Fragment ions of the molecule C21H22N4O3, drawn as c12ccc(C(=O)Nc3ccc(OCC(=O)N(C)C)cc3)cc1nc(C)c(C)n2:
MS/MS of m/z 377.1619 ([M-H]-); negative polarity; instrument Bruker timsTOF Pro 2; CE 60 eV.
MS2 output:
TALL | 134.025
MEDIUM | 78.036,106.030
Collision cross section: 207.8
